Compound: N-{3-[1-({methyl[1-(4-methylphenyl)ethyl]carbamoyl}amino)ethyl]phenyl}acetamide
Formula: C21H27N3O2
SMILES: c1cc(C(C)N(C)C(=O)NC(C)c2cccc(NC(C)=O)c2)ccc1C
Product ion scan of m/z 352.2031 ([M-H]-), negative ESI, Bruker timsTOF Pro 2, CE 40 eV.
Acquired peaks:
+++ (>30%): 160.0771 [C10H10NO-]
++ (5-30%): 203.0816 [C11H11N2O2-] 192.1137 [C10H14N3O-] 177.1001 135.0931 [C8H11N2-] 134.0609 [C8H8NO-] 118.0660 [C8H8N-]
+ (<5%): 203.0886 161.0701 [C9H9N2O-] 92.0500 [C6H6N-]
Collision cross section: 189.2
